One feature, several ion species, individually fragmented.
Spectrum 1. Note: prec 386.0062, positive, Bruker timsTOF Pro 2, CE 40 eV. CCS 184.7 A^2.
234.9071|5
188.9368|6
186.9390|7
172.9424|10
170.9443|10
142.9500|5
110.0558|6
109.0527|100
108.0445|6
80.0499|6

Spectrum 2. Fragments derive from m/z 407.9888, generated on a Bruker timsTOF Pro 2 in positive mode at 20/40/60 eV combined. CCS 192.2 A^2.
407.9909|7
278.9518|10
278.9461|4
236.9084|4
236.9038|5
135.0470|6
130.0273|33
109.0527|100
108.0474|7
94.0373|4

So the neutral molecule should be 384.9989 from 386.0062 as [M+H]+, 384.9996 from 407.9888 as [M+Na]+.
Write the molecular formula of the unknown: C15H16BrNO4S. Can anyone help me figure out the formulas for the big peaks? from the [M+Na]+ precursor, 130.0273 C6H5NNaO+, 109.0527 C6H7NO+. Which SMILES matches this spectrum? CCCOc1cc(S(=O)(=O)Nc2ccccc2O)ccc1Br.
